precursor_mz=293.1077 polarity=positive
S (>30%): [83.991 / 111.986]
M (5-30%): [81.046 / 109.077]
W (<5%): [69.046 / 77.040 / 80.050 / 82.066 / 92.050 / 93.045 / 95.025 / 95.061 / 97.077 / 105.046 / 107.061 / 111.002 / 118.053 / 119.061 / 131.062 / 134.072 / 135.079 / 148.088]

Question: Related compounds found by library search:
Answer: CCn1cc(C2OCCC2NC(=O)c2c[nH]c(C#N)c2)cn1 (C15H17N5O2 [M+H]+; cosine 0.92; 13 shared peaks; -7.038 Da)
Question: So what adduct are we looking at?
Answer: [M+H]+
Question: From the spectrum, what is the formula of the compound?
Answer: C13H16N4O2S
Question: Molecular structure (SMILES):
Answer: CCn1cc(C2OCCC2NC(=O)c2cscn2)cn1
Question: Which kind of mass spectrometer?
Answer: Bruker timsTOF Pro 2
Question: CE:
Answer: 60 eV
Question: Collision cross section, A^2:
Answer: 170.7
